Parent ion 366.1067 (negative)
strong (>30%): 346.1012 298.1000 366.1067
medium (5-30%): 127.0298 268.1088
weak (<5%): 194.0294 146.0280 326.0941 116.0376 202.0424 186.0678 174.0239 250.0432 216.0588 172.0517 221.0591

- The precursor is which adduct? [M-H]-
- Formula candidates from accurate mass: C17H16F3N3O3 (-1.1 ppm), C14H23ClFN3O3S (+1.9 ppm), C18H20F2NO3P (-2.5 ppm), C10H22FNO12 (+3.7 ppm), C13H12F3N9O (+6.2 ppm); 109 CHNOPSFCl formulas within 10 ppm
- Empirical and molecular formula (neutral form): C17H16F3N3O3
- Enter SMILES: CCN(Cc1ccoc1)C(=O)c1ccc2[nH]c(=O)n(CC(F)(F)F)c2c1
- Instrument: Bruker timsTOF Pro 2
- Energy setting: stepped 20/40/60 eV
- CCS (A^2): 183.1
